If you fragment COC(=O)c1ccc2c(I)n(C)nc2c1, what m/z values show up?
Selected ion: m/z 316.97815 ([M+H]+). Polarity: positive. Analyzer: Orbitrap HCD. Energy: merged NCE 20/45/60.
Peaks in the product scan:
316.97762	100
189.06559	60
159.05485	38
190.07343	34
288.94686	14
132.04396	9
131.05997	8
145.07562	5
242.94121	5
149.07055	4
116.03672	4
104.04899	3
130.05225	3
134.04738	2
129.04425	2
